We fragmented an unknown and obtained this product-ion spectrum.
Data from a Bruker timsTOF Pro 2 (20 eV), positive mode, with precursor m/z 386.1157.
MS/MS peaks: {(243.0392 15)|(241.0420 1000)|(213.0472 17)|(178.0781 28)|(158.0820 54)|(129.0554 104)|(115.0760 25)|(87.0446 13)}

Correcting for [M+H]+, the parent compound comes out at 386.1157 - 1.0073 = 385.1084 Da.
Mass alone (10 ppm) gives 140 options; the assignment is C21H20ClNO4, error +0.9 ppm, RDBE 12.
Formulas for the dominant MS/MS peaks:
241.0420 C15H10ClO+, loss of C6H11NO3
158.0820 C7H12NO3+, loss of C14H9ClO
129.0554 C6H9O3+, loss of C15H12ClNO
Formula C21H20ClNO4 - structure Clc1ccc2oc(CNC(=O)CC3OCCCO3)c(-c3ccccc3)c2c1.
